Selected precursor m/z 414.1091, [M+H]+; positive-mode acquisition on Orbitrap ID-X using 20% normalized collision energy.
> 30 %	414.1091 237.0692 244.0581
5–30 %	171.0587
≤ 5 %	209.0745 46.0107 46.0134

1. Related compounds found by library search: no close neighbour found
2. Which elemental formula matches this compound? C18H18F3N3O3S
3. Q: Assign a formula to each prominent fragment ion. 244.0581 C11H9F3NO2+, 237.0692 C11H13N2O2S+, 171.0587 C7H11N2OS+
4. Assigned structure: CC(C)c1cc(=O)n2c(n1)SCC2CC(=O)Nc1ccc(OC(F)(F)F)cc1
